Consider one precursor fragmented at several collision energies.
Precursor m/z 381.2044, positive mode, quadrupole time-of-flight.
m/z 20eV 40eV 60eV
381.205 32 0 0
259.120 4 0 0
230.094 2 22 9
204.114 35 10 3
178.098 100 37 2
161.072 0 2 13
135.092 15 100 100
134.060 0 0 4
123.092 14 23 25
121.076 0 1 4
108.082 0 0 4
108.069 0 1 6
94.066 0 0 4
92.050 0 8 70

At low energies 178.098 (C9H12N3O+) dominates the spectrum; 135.092 (C8H11N2+) does so at high energies.
ADDUCT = [M+H]+
FRAGMENTS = 230.094 C12H12N3O2+, 204.114 C11H14N3O+, 178.098 C9H12N3O+, 161.072 C9H9N2O+, 135.092 C8H11N2+, 123.092 C7H11N2+, 92.050 C6H6N+
FORMULA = C20H24N6O2
SMILES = CN(C)c1ncccc1CNC(=O)N1CCN(c2nc3ccccc3o2)CC1
